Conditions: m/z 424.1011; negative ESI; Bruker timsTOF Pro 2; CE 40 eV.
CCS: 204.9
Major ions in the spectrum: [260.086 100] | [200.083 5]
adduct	[M+HCOO]-
candidate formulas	C17H21N3O3S2 (+1.2 ppm), C14H19F6NO2S (-3.1 ppm), C10H24ClFN5O3PS (+5.0 ppm), C13H25Cl2F2N3OS (-9.1 ppm); 131 CHNOPSFCl formulas within 10 ppm
formula	C17H21N3O3S2
fragments	260.086 C13H14N3OS-, 200.083 C11H10N3O-
rdbe	9
smiles	Cc1nc2cc(C(=O)N3CCSCC3)ccc2n1C1CCS(=O)(=O)C1
